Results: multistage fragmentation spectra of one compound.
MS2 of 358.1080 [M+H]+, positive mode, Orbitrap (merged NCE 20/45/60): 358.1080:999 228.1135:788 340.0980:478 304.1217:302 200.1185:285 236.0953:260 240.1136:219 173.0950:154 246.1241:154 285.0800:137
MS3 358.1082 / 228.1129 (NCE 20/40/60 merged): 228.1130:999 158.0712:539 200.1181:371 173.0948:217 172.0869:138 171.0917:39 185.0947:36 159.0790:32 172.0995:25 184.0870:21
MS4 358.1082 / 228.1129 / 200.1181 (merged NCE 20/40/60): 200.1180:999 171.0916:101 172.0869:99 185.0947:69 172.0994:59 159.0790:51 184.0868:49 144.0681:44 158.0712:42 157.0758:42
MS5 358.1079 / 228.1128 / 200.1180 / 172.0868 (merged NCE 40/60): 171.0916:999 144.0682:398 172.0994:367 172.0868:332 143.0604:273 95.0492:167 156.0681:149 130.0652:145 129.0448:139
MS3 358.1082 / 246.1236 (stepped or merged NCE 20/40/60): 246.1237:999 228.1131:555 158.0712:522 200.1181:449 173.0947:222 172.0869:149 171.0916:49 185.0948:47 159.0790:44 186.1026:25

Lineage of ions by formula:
C16H22Cl2N3O2+, minus C3H8Cl2O gives C13H14N3O+, minus CO gives C12H14N3+, minus C2H4 gives C10H10N3+
C16H22Cl2N3O2+, minus C3H6Cl2 gives C13H16N3O2+
formula	C16H21Cl2N3O2
smiles	Cn1c(CCCC(=O)O)nc2cc(N(CCCl)CCCl)ccc21
name	Bendamustine
